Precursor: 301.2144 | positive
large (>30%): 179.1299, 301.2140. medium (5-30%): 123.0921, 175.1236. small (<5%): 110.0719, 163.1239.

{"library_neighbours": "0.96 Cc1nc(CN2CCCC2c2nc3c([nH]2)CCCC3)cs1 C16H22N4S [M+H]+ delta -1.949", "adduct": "[M+H]+", "formula": "C16H24N6", "precursor_ion": "C16H25N6+", "fragments": "179.1299 C9H15N4+, 175.1236 C11H15N2+, 163.1239 C10H15N2+, 123.0921 C7H11N2+, 110.0719 C5H8N3+", "groups": "tertiary amine, pyrrolidine, imidazole", "smiles": "n1nn(CC)cc1CN1CCCC1c1nc2c([nH]1)CCCC2", "instrument": "Bruker timsTOF Pro 2", "collision_energy": "20 eV", "ccs": "173.2"}
